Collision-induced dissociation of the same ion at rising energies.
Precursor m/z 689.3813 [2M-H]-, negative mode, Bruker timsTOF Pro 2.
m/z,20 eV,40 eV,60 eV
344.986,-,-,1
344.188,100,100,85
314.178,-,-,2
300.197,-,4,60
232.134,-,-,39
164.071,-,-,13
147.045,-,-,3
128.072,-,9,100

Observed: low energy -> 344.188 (C20H26NO4-) base peak; high energy -> 128.072 (C6H10NO2-) base peak.
Top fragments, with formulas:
344.188 C20H26NO4-, 300.197 C19H26NO2-, 232.134 C14H18NO2-, 164.071 C9H10NO2-, 128.072 C6H10NO2-
Q: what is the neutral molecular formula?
C20H27NO4
Any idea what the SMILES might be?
C(=O)(CCc1cccc(OC2CCCC2)c1)N1CCC(C)(C(=O)O)C1
